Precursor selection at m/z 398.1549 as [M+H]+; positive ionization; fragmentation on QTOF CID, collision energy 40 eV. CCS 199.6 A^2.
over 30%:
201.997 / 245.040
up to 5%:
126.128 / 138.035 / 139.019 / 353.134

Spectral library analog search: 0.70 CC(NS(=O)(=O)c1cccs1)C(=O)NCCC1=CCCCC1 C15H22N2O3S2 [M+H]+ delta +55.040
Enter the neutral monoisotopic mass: 397.1472
What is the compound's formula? C18H24FN3O4S
Composition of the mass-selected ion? C18H25FN3O4S+
Formula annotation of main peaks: 201.997 C7H5FNO3S+
Assign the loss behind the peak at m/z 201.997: C11H20N2O
double_bond_equivalents: 8
What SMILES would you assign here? NS(=O)(=O)c1ccc(C(=O)N2CCNC(=O)C2CC2CCCCC2)c(F)c1
